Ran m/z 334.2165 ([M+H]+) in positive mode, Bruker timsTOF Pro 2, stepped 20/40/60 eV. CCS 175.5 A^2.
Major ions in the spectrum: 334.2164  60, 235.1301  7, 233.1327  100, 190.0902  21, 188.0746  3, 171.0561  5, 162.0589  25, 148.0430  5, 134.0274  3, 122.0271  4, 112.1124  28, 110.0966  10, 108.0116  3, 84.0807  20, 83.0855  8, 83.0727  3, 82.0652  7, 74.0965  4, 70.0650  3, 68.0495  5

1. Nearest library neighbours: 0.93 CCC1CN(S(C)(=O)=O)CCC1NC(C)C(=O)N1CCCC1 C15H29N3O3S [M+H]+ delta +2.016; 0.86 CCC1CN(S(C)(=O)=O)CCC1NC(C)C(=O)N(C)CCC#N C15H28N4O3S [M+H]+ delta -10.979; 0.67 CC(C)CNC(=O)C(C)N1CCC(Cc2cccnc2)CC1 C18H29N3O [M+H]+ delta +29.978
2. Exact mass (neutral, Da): 333.2086
3. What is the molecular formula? C15H31N3O3S
4. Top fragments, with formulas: 233.1327 C10H21N2O2S+; 190.0902 C8H16NO2S+; 162.0589 C6H12NO2S+; 112.1124 C7H14N+; 110.0966 C7H12N+; 84.0807 C5H10N+; 83.0855 C6H11+; 82.0652 C5H8N+
5. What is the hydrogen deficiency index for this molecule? 2
6. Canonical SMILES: CCC1CN(S(C)(=O)=O)CCC1NC(C)C(=O)N(CC)CC
